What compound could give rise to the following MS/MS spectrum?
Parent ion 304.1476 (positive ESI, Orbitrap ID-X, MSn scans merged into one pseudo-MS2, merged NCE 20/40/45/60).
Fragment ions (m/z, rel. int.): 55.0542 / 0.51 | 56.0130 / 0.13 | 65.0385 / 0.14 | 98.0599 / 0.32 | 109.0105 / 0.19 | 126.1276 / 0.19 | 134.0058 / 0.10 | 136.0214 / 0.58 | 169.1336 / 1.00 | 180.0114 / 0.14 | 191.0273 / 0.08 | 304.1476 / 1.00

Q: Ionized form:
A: [M+H]+
Q: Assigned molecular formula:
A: C16H21N3OS
Q: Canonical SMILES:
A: c12ccccc1sc(C(=O)NCCCCN1CCCC1)n2
